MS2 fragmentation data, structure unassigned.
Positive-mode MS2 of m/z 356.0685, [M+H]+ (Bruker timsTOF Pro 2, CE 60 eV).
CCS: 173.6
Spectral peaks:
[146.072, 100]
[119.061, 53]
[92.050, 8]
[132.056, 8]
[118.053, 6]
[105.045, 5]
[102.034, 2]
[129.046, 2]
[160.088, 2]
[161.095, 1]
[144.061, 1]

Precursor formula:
C15H13F3N3O2S+
Determine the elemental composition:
C15H12F3N3O2S
Calc. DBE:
10
Output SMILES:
CCNc1ccc(C#N)cc1NS(=O)(=O)c1ccc(F)c(F)c1F
